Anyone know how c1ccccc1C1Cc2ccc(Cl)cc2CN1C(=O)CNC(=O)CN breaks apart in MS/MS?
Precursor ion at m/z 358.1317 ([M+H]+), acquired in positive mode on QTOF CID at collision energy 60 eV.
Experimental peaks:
91.0548  7 C7H7+
115.0546  16 C9H7+
125.0157  7 C7H6Cl+
149.0157  34 C9H6Cl+
165.0698  4
190.0771  3
191.0857  54 C15H11+
192.0937  100 C15H12+
212.0390  5 C14H9Cl+
227.0632  3 C15H12Cl+
Ion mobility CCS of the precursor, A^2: 259.6
